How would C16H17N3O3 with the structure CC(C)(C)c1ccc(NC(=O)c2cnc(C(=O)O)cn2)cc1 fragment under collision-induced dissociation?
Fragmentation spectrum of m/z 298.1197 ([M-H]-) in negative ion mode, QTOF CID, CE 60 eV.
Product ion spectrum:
[65.0143,5]; [79.0300,65]; [132.0792,8]; [132.0829,6]; [148.1133,63]; [156.0826,25];
[181.0767,11]; [183.0924,100]; [184.1039,3]; [238.0986,3]
